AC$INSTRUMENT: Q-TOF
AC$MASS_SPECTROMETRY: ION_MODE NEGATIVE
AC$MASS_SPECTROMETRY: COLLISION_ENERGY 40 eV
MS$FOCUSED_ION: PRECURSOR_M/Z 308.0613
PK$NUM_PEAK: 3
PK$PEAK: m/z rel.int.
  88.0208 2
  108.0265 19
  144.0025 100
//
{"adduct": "[M-H]-", "formula": "C14H13ClFN3O2", "groups": "methoxy; urea; benzene ring; pyridine; aryl fluoride; aryl chloride", "smiles": "COc1ccc(CNC(=O)Nc2ccc(F)cc2Cl)cn1"}
